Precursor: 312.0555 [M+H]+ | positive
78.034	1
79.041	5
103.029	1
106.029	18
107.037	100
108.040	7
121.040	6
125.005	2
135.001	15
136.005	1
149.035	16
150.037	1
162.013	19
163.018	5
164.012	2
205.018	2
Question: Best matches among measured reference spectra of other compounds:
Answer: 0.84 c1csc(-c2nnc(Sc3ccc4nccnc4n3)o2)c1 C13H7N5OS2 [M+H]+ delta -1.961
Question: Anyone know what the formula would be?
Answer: C14H9N5O2S
Question: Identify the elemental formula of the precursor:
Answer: C14H10N5O2S+
Question: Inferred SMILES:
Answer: Cc1occc1-c1nnc(Sc2ccc3nccnc3n2)o1
Question: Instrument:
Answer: Bruker timsTOF Pro 2
Question: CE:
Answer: 40 eV
Question: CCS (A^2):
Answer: 167.2
